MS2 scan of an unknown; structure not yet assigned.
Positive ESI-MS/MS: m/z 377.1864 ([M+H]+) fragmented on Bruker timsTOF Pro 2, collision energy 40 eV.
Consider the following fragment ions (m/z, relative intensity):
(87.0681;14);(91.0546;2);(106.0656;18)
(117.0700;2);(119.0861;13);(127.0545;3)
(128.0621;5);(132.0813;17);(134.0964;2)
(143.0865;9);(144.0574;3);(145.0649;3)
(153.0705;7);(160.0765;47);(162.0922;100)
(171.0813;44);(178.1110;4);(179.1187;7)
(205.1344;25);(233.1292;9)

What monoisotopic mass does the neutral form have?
376.1787
What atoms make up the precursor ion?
C23H25N2O3+
Peak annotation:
205.1344 C12H17N2O+; 171.0813 C12H11O+; 162.0922 C10H12NO+; 160.0765 C10H10NO+; 143.0865 C11H11+; 132.0813 C9H10N+; 106.0656 C7H8N+; 87.0681 C4H9NO+
m/z 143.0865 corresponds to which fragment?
C11H11+
Loss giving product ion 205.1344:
C11H8O2
Formula:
C23H24N2O3
Number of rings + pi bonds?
13
Contained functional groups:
amide, benzene ring
Structure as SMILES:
C(=O)(Cc1ccc(NC(=O)C(C)Oc2cccc3ccccc23)cc1)N(C)C
